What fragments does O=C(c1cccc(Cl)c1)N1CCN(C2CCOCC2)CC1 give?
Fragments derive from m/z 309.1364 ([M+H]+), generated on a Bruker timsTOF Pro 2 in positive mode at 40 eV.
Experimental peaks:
small peaks [below 5%]: [225.080 [C11H14ClN2O+],237.079 [C12H14ClN2O+]]
mid-size peaks [5-30%]: [111.000 [C6H4Cl+],182.037 [C9H9ClNO+],208.053 [C11H11ClNO+]]
big peaks [above 30% of base peak]: [138.995 [C7H4ClO+]]
Ion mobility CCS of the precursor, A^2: 177.9
